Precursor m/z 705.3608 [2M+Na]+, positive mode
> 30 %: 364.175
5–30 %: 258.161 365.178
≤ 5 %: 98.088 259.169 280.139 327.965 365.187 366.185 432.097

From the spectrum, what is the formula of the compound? C18H23N5O2. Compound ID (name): 3-{4-[(5-methyl-1,3,4-oxadiazol-2-yl)methyl]piperazin-1-yl}-1-phenylpyrrolidin-2-one. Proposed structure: Cc1nnc(CN2CCN(C3CCN(c4ccccc4)C3=O)CC2)o1. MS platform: Bruker timsTOF Pro 2. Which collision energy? 60 eV. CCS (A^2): 250.3.
